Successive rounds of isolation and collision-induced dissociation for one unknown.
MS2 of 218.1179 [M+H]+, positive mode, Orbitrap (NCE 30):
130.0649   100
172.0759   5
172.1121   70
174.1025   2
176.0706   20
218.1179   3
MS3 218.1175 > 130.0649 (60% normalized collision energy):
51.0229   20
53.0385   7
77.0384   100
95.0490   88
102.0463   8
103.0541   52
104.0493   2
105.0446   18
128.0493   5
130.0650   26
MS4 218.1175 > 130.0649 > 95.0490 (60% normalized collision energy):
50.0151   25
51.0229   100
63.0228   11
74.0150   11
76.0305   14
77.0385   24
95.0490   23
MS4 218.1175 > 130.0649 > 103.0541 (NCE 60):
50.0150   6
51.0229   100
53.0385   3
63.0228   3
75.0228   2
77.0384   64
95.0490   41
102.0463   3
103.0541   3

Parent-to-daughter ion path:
C13H16NO2+ -(C4H8O2)-> C9H8N+ -(CHN)-> C8H7+
Question: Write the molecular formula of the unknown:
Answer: C13H15NO2
Question: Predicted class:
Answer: Organoheterocyclic compounds > Indoles and derivatives
Question: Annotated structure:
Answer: CC(C)n1cc(CC(=O)O)c2ccccc21
